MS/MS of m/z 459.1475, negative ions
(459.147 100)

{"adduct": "[M-H]-", "formula": "C25H21FN4O4", "instrument": "Orbitrap ID-X", "collision_energy": "NCE 20%"}
